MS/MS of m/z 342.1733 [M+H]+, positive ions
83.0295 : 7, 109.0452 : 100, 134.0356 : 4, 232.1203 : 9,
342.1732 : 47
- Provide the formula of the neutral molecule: C18H20FN5O
- Looking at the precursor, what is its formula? C18H21FN5O+
- Top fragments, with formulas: 232.1203 C11H14N5O+; 134.0356 C6H4N3O+; 109.0452 C7H6F+
- Rings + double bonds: 11
- Propose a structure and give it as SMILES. Cn1ncc(C(=O)N2CCCN(Cc3ccc(F)cc3)CC2)c1C#N
- Instrument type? Bruker timsTOF Pro 2
- CE: 20/40/60 eV combined
- Collision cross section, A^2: 178.2
